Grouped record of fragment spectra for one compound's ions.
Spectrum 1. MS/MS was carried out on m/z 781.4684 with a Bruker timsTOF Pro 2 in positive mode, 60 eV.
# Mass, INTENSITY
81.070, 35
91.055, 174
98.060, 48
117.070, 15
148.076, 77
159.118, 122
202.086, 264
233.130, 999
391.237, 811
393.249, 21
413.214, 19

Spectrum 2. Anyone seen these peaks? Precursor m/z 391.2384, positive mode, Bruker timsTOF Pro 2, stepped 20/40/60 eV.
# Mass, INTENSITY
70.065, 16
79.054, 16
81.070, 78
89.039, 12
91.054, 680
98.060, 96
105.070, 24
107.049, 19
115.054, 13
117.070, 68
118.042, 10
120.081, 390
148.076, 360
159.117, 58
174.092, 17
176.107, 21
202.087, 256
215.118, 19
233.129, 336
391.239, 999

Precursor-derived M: 390.2306 from 781.4684 as [2M+H]+; 390.2311 from 391.2384 as [M+H]+.
What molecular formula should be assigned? C25H30N2O2. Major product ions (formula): from the [M+H]+ precursor, 233.129 C13H17N2O2+, 202.087 C12H12NO2+, 148.076 C9H10NO+, 120.081 C8H10N+, 91.054 C7H7+. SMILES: CN(C(=O)c1ccc(CN2CCCC2=O)cc1)C1CCCCC1c1ccccc1.
